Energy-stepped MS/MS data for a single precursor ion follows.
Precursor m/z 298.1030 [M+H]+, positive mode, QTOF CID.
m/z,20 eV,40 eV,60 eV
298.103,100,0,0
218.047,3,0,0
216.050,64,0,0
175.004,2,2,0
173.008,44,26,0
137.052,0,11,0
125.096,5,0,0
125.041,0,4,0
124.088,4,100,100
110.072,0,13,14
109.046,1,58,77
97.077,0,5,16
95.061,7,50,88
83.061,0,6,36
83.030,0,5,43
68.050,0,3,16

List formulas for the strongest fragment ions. 216.050 C9H11FNO2S+; 173.008 C7H6FO2S+; 109.046 C7H6F+; 97.077 C5H9N2+; 83.061 C4H7N2+. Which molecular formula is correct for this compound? C13H16FN3O2S. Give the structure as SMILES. Cc1ccc(F)c(S(=O)(=O)N(C)Cc2cnn(C)c2)c1.
